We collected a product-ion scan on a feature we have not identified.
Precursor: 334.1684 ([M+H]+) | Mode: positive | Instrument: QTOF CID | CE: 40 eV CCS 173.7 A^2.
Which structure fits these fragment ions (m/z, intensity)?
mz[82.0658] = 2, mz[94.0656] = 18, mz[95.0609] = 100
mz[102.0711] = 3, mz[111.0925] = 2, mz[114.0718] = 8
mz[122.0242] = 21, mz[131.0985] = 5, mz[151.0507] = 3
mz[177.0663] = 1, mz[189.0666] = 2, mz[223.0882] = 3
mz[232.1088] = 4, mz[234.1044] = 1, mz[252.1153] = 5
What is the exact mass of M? 333.1601
Elemental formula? C16H20FN5O2
What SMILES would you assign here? Cn1ccnc1CN1CC(F)CC1CNC(=O)c1cccnc1O
